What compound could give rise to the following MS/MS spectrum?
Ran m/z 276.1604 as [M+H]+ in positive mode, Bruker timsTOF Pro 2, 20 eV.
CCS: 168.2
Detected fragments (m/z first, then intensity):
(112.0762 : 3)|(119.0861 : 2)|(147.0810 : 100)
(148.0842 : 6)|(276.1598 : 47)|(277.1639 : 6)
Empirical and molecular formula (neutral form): C16H21NO3
Unsaturation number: 7
Structure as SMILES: CC(C)c1cccc(C(=O)N2CCC(C(=O)O)CC2)c1
Chemical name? 1-[3-(propan-2-yl)benzoyl]piperidine-4-carboxylic acid
